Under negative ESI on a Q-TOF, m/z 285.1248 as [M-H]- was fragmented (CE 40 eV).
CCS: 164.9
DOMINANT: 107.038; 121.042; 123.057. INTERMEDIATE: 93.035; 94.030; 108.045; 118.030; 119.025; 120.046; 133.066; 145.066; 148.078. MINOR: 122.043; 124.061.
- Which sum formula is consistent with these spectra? C16H18N2O3
- Unsaturation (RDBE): 9
- Predicted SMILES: OCC1(NCc2ncccc2O)CCOc2ccccc21
